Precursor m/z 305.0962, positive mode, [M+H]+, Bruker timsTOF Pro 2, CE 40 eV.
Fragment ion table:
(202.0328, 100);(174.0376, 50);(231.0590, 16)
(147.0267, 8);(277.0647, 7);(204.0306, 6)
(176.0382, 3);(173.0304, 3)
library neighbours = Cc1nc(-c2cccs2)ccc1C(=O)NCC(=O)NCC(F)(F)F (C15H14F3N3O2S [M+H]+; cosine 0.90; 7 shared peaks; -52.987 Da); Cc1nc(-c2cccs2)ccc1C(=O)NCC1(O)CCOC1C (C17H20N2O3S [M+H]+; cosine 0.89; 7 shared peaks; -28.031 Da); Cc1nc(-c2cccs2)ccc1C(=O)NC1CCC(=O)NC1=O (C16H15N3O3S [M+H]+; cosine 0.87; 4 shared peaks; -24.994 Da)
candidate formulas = C15H13F5O (+0.9 ppm), C15H16N2O3S (+2.5 ppm), C13H13FN6S (-5.7 ppm); 59 CHNOPSFCl formulas within 10 ppm
formula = C15H16N2O3S
fragments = 231.0590 C12H11N2OS+, 202.0328 C11H8NOS+, 174.0376 C10H8NS+
rdbe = 9
groups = ester, amide, pyridine, thiophene
smiles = CCOC(=O)CNC(=O)c1ccc(-c2cccs2)nc1C
